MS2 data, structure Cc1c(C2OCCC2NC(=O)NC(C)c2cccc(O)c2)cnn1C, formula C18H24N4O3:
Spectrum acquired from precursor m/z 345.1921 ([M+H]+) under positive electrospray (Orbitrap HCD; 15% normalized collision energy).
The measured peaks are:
345.192; 5 C18H25N4O3+
249.124; 7 C13H17N2O3+
225.135; 30 C10H17N4O2+
182.129; 100 C9H16N3O+
129.066; 4 C5H9N2O2+
